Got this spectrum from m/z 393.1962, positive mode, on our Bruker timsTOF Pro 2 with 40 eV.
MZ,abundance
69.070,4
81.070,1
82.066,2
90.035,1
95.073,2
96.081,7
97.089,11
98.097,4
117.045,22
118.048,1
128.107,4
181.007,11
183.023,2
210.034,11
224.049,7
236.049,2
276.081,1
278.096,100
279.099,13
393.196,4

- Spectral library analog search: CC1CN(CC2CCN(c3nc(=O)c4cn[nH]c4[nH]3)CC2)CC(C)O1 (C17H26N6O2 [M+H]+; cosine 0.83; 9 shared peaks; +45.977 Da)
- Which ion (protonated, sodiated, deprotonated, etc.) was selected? [M+H]+
- Determine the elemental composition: C19H28N4O3S
- Assign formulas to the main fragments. 278.096 C13H16N3O2S+, 224.049 C9H10N3O2S+, 181.007 C7H5N2O2S+, 128.107 C7H14NO+, 117.045 C7H5N2+, 98.097 C6H12N+, 97.089 C6H11N+, 96.081 C6H10N+
- SMILES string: CC1CN(CC2CCN(S(=O)(=O)c3cnc(C)c(C#N)c3)CC2)CC(C)O1
